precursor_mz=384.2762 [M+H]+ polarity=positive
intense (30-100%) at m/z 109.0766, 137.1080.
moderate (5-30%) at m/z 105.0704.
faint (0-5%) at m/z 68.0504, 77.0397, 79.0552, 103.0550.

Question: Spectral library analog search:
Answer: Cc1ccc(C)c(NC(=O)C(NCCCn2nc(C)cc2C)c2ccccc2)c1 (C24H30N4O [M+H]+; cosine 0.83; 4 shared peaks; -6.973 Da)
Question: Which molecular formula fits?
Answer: C22H33N5O
Question: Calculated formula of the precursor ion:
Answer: C22H34N5O+
Question: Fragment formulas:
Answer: 137.1080 C8H13N2+, 109.0766 C6H9N2+, 105.0704 C8H9+
Question: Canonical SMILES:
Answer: c1ccc(CNCc2c(C)nn(CC)c2C)cc1CN1CCCC(C(N)=O)C1
Question: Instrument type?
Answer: Bruker timsTOF Pro 2
Question: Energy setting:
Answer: 60 eV
Question: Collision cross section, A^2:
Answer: 184.8
